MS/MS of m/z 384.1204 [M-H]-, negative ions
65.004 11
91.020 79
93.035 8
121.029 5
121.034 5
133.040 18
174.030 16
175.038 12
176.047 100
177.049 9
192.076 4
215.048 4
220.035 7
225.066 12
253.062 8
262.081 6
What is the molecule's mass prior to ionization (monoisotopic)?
385.1274
Formulas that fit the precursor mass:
C19H19N3O6 (+0.8 ppm), C11H22F2N7O2PS (+4.0 ppm), C17H24ClF4NS (+5.9 ppm), C15H29FNO3PS2 (-8.8 ppm), C15H21FN5O4P (-10.0 ppm); 121 CHNOPSFCl formulas within 10 ppm
Molecular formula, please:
C19H19N3O6
Connectivity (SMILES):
CC1=C(C(=O)OC(C)C)C(c2ccc3c(c2)OCO3)c2c([nH]c(=O)[nH]c2=O)N1
MS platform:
Bruker timsTOF Pro 2
Collision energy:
60 eV
CCS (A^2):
189.4
